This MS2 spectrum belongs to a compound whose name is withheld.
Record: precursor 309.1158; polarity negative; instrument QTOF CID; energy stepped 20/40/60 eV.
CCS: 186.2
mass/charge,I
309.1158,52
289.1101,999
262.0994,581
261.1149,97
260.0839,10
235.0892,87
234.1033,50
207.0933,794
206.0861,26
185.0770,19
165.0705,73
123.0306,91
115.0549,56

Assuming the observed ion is [M-H]-, M is 309.1158 + 1.0073 = 310.1231 Da.
We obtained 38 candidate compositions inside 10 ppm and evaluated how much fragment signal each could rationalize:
C17H15FN4O +0.3 ppm, 100%
C9H19FN6O3S +2.4 ppm, 98%
C12H15F5N4 +4.5 ppm, 97%
C10H12F2N10 +5.3 ppm, 97%
C10H20FN4O4P +7.9 ppm, 97%
Top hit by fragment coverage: C17H15FN4O [+0.3 ppm, RDBE 12]
Which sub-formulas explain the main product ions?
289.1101 C17H13N4O-, loss of hydrogen fluoride (FH)
262.0994 C16H12N3O-, loss of CH2FN
261.1149 C16H13N4-, loss of CHFO
165.0705 C13H9-, loss of C4H5FN4O
123.0306 C4H3N4O-, loss of C13H11F
Fragments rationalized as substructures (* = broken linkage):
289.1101 *c1cc(-c2ccc(C)cc2)ccc1C(=O)NCc1nnc[nH]1
165.0705 *c1ccc(-c2ccc(C)cc2)cc1*
123.0306 *C(=O)NCc1nnc[nH]1
Answer: C17H15FN4O, Cc1ccc(-c2ccc(C(=O)NCc3nnc[nH]3)c(F)c2)cc1
